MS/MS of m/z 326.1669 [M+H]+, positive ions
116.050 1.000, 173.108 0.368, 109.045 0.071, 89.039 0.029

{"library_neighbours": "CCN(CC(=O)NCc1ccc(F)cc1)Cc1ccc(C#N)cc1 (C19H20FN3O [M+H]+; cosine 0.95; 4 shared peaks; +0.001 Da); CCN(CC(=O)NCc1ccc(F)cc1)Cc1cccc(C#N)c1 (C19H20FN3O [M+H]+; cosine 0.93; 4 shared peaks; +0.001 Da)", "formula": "C19H20FN3O", "fragments": "173.108 C11H13N2+, 116.050 C8H6N+, 109.045 C7H6F+", "diagnostic_ions": "109.045 = fluorobenzyl", "smiles": "CCN(CC(=O)NCc1ccc(F)cc1)Cc1ccccc1C#N", "name": "2-{[(2-cyanophenyl)methyl](ethyl)amino}-N-[(4-fluorophenyl)methyl]acetamide", "instrument": "Bruker timsTOF Pro 2", "collision_energy": "40 eV", "ccs": "177.0"}
